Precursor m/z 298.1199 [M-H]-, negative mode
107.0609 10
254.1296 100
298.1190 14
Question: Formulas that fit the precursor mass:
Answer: C16H17N3O3 (+0.6 ppm), C10H23Cl2N5O (-2.6 ppm), C11H17F4N3O2 (+5.0 ppm), C15H22ClNO3 (-5.5 ppm), C10H22ClN3O5 (+7.9 ppm); 32 CHNOPSFCl formulas within 10 ppm
Question: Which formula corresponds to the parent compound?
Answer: C16H17N3O3
Question: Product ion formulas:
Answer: 254.1296 C15H16N3O-; 107.0609 C6H7N2-
Question: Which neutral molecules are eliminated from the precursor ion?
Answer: CO2 (carbon dioxide) to 254.1296
Question: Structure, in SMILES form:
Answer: Cc1ncc(C(=O)Nc2ccc(C(C)C(=O)O)cc2)c(C)n1
Question: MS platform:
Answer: Bruker timsTOF Pro 2
Question: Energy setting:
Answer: 20 eV
Question: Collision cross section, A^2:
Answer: 187.7
